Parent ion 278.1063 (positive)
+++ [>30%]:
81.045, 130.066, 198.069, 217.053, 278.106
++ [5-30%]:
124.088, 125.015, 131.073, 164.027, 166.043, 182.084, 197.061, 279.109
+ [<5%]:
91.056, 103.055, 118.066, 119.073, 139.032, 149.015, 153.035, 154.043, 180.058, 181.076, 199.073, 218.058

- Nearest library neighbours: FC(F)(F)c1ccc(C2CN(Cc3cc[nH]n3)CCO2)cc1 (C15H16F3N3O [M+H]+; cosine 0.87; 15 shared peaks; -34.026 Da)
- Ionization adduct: [M+H]+
- Formulas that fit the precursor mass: C14H16ClN3O (+3.0 ppm), C13H16N3O2P (+3.6 ppm), C7H18F2N3O4P (-4.6 ppm), C8H17F2NO7 (+6.2 ppm); 26 CHNOPSFCl formulas within 10 ppm
- Molecular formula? C14H16ClN3O
- Can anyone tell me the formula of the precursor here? C14H17ClN3O+
- Structural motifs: tertiary amine, benzene ring, morpholine, pyrazole, aryl chloride
- Annotation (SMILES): Clc1ccc(C2CN(Cc3ccn[nH]3)CCO2)cc1
- Instrument: Bruker timsTOF Pro 2
- Energy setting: stepped 20/40/60 eV
- Collision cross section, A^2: 165.5
